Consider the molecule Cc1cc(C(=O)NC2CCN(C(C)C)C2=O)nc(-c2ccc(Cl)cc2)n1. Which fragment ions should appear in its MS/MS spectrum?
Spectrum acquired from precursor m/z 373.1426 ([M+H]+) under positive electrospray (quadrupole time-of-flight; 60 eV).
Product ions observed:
230.048, 45
219.069, 48
205.052, 30
203.038, 481
162.012, 210
138.011, 1000
111.000, 64
102.035, 22
84.046, 263
